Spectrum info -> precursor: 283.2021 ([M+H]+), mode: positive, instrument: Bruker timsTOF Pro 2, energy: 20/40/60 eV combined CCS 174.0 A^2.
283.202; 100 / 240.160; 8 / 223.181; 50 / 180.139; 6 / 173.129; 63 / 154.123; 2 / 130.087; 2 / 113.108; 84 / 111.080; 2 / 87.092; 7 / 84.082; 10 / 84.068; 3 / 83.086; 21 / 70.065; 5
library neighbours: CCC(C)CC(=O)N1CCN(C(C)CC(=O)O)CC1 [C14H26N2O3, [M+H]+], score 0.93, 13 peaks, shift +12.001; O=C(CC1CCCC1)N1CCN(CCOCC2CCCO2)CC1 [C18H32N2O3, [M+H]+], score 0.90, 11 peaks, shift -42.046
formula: C15H26N2O3
fragments: 240.160 C13H22NO3+; 223.181 C13H23N2O+; 180.139 C11H18NO+; 173.129 C8H17N2O2+; 113.108 C6H13N2+; 87.092 C4H11N2+; 84.082 C5H10N+; 83.086 C6H11+
neutral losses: C2H4O2 (acetic acid) to 223.181
rdbe: 4
groups: carboxylic acid; amide; tertiary amine; piperazine
smiles: CC(CC(=O)O)N1CCN(C(=O)CC2CCCC2)CC1
